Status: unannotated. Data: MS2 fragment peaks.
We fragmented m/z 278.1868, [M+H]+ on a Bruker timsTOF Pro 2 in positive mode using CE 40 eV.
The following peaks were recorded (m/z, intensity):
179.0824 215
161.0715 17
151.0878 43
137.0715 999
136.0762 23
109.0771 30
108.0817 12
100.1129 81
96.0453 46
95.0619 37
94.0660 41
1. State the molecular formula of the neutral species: C15H23N3O2
2. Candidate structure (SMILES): C(CC)N(C(=O)CCc1c(C)nc(=O)[nH]c1C)C1CC1
